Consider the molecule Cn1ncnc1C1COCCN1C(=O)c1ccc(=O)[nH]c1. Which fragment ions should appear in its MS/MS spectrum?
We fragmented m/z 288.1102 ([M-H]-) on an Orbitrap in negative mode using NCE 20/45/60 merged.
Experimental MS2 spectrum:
strong (>30%): 288.110 [C13H14N5O3-]
medium (5-30%): 55.030 93.022 [C5H3NO-] 94.030 [C5H4NO-] 133.041 [C7H5N2O-] 137.083 [C6H9N4-] 138.019
weak (<5%): 82.041 [C3H4N3-]
